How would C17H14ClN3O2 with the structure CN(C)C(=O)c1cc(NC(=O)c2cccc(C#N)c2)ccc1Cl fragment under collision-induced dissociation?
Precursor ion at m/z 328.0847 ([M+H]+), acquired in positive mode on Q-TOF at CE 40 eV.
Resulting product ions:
Tall (above 30% of base peak): 130.0296 [C8H4NO+], 283.0273 [C15H8ClN2O2+]
Medium (5-30%): 72.0447 [C3H6NO+], 99.0003, 102.0343 [C7H4N+], 126.9952, 220.0633, 254.0239, 255.0322 [C14H8ClN2O+], 256.0297
